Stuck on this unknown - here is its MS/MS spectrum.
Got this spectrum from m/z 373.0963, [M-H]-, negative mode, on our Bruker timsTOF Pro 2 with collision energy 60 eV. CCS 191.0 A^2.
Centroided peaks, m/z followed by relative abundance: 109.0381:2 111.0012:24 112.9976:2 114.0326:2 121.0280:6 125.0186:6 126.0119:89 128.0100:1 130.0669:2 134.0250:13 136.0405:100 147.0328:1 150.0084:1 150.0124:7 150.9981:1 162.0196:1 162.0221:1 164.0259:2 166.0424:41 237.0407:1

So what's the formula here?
C19H19ClN2O4
Structure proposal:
COc1cc(CNC(=O)C2CCN(c3ccc(Cl)cc3)C2=O)ccc1O
